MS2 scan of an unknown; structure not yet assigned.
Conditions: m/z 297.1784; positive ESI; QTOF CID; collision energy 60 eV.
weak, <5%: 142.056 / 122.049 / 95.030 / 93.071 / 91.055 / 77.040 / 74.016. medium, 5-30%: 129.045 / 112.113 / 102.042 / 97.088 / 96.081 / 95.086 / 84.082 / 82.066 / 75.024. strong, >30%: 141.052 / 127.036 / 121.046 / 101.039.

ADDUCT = [M+H]+
NEUTRAL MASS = 296.1700
PRECURSOR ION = C16H23F2N2O+
FRAGMENTS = 141.052 C8H7F2+, 127.036 C7H5F2+, 112.113 C7H14N+
DIAGNOSTIC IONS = 84.082 = tetrahydropyridinium (piperidine type)
FORMULA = C16H22F2N2O
RDBE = 6
GROUPS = amide, primary amine, benzene ring, piperidine, aryl fluoride
NAME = 1-[2-(aminomethyl)-3-methylpiperidin-1-yl]-3-(2,5-difluorophenyl)propan-1-one
SMILES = CC1CCCN(C(=O)CCc2cc(F)ccc2F)C1CN
